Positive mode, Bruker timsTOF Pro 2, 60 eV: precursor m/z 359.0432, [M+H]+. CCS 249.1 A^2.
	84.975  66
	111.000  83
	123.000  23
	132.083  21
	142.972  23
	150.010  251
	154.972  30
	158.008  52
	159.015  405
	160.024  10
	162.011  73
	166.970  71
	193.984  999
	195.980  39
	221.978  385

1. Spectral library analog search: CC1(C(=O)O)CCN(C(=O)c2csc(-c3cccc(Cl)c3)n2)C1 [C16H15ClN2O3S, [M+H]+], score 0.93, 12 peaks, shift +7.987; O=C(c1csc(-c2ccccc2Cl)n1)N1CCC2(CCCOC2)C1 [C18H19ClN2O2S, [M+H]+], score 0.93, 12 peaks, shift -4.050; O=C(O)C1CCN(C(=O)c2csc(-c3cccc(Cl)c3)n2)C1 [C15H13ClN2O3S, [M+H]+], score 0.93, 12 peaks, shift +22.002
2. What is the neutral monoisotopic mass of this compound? 358.0354
3. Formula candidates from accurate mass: C10H16ClF4O5P (-0.2 ppm), C15H13ClF2N2O2S (+1.4 ppm), C11H11F5N4S2 (+3.9 ppm); 164 CHNOPSFCl formulas within 10 ppm
4. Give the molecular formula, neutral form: C15H13ClF2N2O2S
5. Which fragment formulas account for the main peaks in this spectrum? 221.978 C10H5ClNOS+
6. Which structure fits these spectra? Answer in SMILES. O=C(c1csc(-c2cccc(Cl)c2)n1)N1CCOC(C(F)F)C1
